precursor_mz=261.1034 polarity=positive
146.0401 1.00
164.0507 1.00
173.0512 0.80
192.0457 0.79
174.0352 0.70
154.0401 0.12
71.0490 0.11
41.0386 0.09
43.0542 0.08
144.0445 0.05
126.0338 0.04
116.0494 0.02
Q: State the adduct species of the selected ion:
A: [M+H]+
Q: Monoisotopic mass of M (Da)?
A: 260.0961
Q: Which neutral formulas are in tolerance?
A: C14H13FN2O2 (+0.1 ppm), C7H13FN8S (-2.6 ppm), C9H14ClFN6 (+3.4 ppm), C9H16F4N2S (-3.5 ppm); 12 CHNOPSFCl formulas within 5 ppm
Q: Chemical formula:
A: C14H13FN2O2
Q: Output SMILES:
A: O=C(NC1CCOC1)c1cc(F)cc2cccnc12
Q: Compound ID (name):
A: 6-fluoro-N-(oxolan-3-yl)quinoline-8-carboxamide
Q: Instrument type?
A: Orbitrap ID-X
Q: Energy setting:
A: NCE 60%
